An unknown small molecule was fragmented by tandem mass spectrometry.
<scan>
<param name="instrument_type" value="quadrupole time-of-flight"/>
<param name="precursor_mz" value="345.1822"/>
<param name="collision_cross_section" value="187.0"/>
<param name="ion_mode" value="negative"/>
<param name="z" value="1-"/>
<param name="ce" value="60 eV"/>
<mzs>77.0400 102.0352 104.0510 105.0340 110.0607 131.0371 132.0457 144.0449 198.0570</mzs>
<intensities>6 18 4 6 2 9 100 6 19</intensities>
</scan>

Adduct [M-H]- -> M = 345.1822 + 1.0073 = 346.1895 Da
39 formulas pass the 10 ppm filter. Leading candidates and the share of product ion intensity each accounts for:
C19H26N2O4 +0.6 ppm, 100%
C20H22N6 -3.2 ppm, 89%
C17H23FN6O -6.5 ppm, 100%
C15H22N8O2 +8.4 ppm, 100%
C19H27ClN4 -8.5 ppm, 89%
NOTE: C19H26N2O4 and C15H22N8O2 tie on coverage -> reporting C19H26N2O4 (+0.6 ppm, RDBE 8)
Assign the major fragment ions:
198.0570 C12H8NO2-, loss of C7H17NO2
144.0449 C9H6NO-, loss of C10H19NO3
132.0457 C8H6NO-, loss of C11H19NO3
105.0340 C7H5O-, loss of C12H20N2O3
104.0510 C7H6N-, loss of C12H19NO4
102.0352 C7H4N-, loss of C12H21NO4
77.0400 C6H5-, loss of C13H20N2O4
Which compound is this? N-(2-methyl-6-oxopiperidin-3-yl)-2-[(oxan-4-yloxy)methyl]benzamide, C19H26N2O4, SMILES CC1NC(=O)CCC1NC(=O)c1ccccc1COC1CCOCC1.
